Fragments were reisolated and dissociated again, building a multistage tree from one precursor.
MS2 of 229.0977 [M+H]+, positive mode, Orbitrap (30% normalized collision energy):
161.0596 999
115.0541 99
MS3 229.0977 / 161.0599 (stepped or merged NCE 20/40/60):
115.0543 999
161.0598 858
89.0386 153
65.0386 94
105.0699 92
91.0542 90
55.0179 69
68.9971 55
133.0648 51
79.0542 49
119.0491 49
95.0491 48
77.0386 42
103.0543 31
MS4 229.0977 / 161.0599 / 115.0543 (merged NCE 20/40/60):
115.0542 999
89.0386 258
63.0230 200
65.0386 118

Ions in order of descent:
C13H13N2O2+, minus C3H4N2 gives C10H9O2+, minus CH2O2 gives C9H7+
1. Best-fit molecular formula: C13H12N2O2
2. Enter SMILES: O=C(O)C=Cc1ccc(Cn2ccnc2)cc1
3. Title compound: ozagrel
